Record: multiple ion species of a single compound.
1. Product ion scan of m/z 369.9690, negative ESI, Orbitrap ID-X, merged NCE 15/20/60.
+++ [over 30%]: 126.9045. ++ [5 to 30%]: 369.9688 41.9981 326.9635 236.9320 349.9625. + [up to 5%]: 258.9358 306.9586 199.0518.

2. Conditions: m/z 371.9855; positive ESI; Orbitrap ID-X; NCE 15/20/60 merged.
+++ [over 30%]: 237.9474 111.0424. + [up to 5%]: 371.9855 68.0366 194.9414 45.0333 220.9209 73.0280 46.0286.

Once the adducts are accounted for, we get 370.9763 from 369.9690 as [M-H]-; 370.9782 from 371.9855 as [M+H]+.
What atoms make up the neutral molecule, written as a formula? C9H11FIN3O4
Fragment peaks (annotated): from the [M+H]+ precursor, 237.9474 C4H5IN3O+; 111.0424 C4H5N3O+
Into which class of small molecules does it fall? Pyrimidine 2-deoxyribonucleosides
Structure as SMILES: c1(=O)nc(N)c(I)cn1C1OC(CO)C(O)C1F
So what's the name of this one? Fiacitabine
